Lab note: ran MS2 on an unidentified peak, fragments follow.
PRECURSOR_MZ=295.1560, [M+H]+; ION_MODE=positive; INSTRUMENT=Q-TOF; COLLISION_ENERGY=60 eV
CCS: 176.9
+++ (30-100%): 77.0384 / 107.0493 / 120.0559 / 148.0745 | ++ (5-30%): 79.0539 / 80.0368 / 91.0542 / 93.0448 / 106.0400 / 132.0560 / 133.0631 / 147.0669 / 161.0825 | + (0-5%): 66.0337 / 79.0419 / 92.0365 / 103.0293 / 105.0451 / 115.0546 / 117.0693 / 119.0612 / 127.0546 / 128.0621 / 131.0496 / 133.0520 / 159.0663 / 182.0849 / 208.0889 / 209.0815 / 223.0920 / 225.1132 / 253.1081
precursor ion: C17H19N4O+
fragments: 120.0559 C6H6N3+; 107.0493 C7H7O+; 77.0384 C6H5+
diagnostic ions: 91.0542 = benzyl/tropylium, 77.0384 = phenyl
formula: C17H18N4O
rdbe: 11
groups: aniline nitrogen; benzene ring; pyridine; pyrazole
smiles: C=CCOc1cccc(CNc2cnc3[nH]nc(C)c3c2)c1
